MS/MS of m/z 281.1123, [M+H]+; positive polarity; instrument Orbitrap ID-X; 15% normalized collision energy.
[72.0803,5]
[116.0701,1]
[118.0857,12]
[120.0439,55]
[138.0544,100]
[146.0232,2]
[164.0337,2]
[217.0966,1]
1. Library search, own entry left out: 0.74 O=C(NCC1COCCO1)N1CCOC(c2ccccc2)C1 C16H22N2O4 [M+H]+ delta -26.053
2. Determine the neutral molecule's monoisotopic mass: 280.1059
3. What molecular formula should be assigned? C13H16N2O5
4. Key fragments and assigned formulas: 138.0544 C7H8NO2+; 120.0439 C7H6NO+; 118.0857 C5H12NO2+; 72.0803 C4H10N+
5. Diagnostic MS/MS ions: 72.0803 = valine immonium
6. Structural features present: carboxylic acid, urea, benzene ring
7. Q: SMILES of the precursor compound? CC(C)C(NC(=O)Nc1ccccc1C(=O)O)C(=O)O
